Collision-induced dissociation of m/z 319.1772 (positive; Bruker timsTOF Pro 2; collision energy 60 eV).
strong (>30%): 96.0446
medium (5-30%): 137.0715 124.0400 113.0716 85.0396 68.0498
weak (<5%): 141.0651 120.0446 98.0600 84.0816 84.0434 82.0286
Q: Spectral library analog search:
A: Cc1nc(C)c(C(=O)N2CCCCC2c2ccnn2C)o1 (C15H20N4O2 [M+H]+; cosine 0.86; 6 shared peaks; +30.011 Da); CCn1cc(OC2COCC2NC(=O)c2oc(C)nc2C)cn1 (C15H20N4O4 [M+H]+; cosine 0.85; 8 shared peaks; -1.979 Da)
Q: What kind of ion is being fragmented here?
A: [M+H]+
Q: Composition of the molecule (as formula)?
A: C16H22N4O3
Q: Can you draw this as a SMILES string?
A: c1(C)nc(C)c(C(=O)NC2CCCC2Oc2cnn(CC)c2)o1
